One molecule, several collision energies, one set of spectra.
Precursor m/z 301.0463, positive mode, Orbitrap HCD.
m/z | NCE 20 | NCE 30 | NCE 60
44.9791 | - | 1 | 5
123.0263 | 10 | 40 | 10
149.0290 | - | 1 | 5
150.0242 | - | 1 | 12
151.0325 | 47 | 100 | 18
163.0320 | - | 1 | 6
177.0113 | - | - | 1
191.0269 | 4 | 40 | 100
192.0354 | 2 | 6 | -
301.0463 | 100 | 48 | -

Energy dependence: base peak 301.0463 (C15H13N2OS2+) at low CE -> 191.0269 (C9H7N2OS+) at high CE.
Fragmented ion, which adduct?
[M+H]+
Major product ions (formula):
191.0269 C9H7N2OS+; 151.0325 C7H7N2S+; 150.0242 C7H6N2S+; 123.0263 C7H7S+
Which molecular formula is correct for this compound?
C15H12N2OS2
Structure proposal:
O=C(CSc1ccccc1)Nc1ccc2scnc2c1
